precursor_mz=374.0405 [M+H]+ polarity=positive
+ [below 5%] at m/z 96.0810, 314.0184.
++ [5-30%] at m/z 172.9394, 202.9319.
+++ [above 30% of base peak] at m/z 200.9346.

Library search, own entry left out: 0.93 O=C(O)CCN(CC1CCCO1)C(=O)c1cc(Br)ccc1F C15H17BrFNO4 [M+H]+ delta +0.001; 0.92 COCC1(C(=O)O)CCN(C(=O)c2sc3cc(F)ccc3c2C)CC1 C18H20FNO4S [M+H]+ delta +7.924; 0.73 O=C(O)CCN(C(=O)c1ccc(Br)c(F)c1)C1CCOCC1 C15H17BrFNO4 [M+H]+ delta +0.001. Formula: C15H17BrFNO4. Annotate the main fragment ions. 314.0184 C13H14BrFNO2+, 200.9346 C7H3BrFO+, 172.9394 C6H3BrF+. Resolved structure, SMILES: O=C(O)CCN(CC1CCCO1)C(=O)c1cc(F)ccc1Br. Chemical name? 3-[1-(2-bromo-5-fluorophenyl)-N-[(oxolan-2-yl)methyl]formamido]propanoic acid. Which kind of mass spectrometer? Bruker timsTOF Pro 2. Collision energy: 40 eV. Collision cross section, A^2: 169.1.
